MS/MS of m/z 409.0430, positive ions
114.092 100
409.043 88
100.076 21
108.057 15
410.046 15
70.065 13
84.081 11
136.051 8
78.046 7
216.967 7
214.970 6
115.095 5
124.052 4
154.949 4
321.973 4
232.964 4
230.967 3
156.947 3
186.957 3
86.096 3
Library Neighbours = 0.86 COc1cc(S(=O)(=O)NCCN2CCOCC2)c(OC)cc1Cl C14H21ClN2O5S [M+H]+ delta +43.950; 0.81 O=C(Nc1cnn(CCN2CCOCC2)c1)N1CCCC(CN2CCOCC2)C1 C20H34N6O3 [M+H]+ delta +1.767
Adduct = [M+H]+
Neutral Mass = 408.0355
Formula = C14H21BrN2O5S
Fragments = 114.092 C6H12NO+, 108.057 C7H8O+, 100.076 C5H10NO+, 84.081 C5H10N+, 70.065 C4H8N+
Groups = methoxy; tertiary amine; sulfonamide; benzene ring; morpholine; aryl bromide
Smiles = COc1cc(S(=O)(=O)NCCN2CCOCC2)c(OC)cc1Br
Name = 4-bromo-2,5-dimethoxy-N-[2-(morpholin-4-yl)ethyl]benzene-1-sulfonamide
Instrument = Bruker timsTOF Pro 2
Collision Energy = 20/40/60 eV combined
Ccs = 184.8
